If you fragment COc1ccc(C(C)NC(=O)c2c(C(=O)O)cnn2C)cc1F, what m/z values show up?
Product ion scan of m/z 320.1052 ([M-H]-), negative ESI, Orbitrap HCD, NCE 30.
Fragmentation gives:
276.115;32 C14H15FN3O2-, 194.062;20, 179.038;3 C9H6FNO2-, 166.067;7, 125.035;8 C5H5N2O2-, 81.045;100 C4H5N2-, 54.034;29 C3H4N-, 40.019;3 C2H2N-
